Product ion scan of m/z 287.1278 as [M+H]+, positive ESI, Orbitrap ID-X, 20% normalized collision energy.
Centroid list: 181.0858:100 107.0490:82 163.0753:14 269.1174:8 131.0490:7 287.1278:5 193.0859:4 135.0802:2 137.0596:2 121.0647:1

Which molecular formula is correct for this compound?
C17H18O4
Groups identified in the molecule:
ketone, phenol, methoxy, benzene ring
Compound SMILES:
COc1cccc(OC)c1C(=O)CCc1ccc(O)cc1
